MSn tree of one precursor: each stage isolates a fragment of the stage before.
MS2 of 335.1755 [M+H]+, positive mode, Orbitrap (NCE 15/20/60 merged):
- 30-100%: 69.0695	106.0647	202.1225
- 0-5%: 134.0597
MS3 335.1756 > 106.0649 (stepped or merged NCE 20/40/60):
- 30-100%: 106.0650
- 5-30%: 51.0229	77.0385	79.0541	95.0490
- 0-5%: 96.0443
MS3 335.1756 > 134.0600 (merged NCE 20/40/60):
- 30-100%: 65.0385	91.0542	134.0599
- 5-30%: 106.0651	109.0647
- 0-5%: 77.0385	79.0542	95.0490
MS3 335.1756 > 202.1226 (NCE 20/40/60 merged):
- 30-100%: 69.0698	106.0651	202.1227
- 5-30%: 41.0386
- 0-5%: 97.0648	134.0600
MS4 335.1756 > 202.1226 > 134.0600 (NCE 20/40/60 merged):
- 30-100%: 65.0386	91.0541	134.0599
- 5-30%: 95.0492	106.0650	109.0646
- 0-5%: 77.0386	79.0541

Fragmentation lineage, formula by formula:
C21H23N2O2+ -(C14H15NO2)-> C7H8N+
C21H23N2O2+ -(C13H15NO)-> C8H8NO+
C21H23N2O2+ -(C8H7NO)-> C13H16NO+ -(C5H8)-> C8H8NO+
Q: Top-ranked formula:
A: C21H22N2O2
Q: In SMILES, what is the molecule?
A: N#CCc1ccc(OCc2cccc(NC(=O)C3CCCC3)c2)cc1
